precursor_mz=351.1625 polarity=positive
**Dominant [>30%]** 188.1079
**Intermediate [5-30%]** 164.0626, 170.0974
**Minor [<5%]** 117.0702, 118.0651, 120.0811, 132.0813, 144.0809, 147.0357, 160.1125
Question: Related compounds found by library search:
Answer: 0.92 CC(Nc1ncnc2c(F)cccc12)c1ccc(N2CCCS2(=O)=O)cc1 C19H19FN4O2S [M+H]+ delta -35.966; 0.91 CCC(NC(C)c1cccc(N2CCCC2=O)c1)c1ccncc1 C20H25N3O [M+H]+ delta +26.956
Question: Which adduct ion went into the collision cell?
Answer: [M+H]+
Question: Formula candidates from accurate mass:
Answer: C12H21ClF2N8 (+1.8 ppm), C20H19FN4O (+2.7 ppm), C9H25ClF2N8S (-7.8 ppm); 61 CHNOPSFCl formulas within 10 ppm
Question: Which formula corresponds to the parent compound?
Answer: C20H19FN4O
Question: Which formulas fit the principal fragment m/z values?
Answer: 188.1079 C12H14NO+; 164.0626 C8H7FN3+; 120.0811 C8H10N+
Question: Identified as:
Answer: 1-(4-{1-[(8-fluoroquinazolin-4-yl)amino]ethyl}phenyl)pyrrolidin-2-one
Question: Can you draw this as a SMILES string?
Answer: CC(Nc1ncnc2c(F)cccc12)c1ccc(N2CCCC2=O)cc1
Question: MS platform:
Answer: Bruker timsTOF Pro 2
Question: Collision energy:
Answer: 40 eV
Question: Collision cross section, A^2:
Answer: 190.9
